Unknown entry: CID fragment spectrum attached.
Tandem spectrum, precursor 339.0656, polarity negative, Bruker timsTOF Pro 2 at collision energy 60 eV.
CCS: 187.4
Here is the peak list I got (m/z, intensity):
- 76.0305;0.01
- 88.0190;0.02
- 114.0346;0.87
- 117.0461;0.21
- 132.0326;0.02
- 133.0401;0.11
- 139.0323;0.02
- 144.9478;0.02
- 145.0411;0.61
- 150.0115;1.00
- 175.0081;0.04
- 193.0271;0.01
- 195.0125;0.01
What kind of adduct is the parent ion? [M-H]-. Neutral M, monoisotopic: 340.0727. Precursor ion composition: C17H12ClN4O2-. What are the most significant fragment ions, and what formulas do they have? 150.0115 C8H5ClN-; 145.0411 C8H5N2O-; 114.0346 C8H4N-. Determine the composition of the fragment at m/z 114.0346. C8H4N-. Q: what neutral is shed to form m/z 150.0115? C9H7N3O2. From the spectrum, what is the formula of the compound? C17H13ClN4O2. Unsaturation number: 13. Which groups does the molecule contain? amide; benzene ring; indole; imidazole; aryl chloride. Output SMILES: O=C(NCc1ccc2[nH]c(=O)[nH]c2c1)c1cc2ccc(Cl)cc2[nH]1.
